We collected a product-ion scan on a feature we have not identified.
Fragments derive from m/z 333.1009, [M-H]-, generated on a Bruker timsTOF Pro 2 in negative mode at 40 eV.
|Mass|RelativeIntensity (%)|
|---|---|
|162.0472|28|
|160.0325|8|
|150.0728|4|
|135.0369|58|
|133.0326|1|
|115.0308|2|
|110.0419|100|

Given [M-H]-, one obtains M = 333.1009 + 1.0073 = 334.1082 Da.
78 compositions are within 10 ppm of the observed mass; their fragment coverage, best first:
C15H15FN4O4 +1.3 ppm, 100%
C12H16F2N4O5 -2.1 ppm, 100%
C16H11FN8 -2.7 ppm, 100%
C18H14F4N2 -3.4 ppm, 100%
C15H18N4O3S -5.3 ppm, 100%
Tied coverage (C15H15FN4O4 / C16H11FN8). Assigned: C15H15FN4O4 | +1.3 ppm | RDBE 10
Explaining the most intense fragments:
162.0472 C8H5FN3-, loss of C7H9NO4
160.0325 C8H3FN3-, loss of C7H11NO4
Rough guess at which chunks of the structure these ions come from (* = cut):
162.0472 *c1cnn(-c2ccc(F)cc2)n1
160.0325 *c1cnn(-c2ccc(F)cc2)n1
We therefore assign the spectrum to O=C(O)CC1CN(C(=O)c2cnn(-c3ccc(F)cc3)n2)CCO1, a compound of formula C15H15FN4O4.
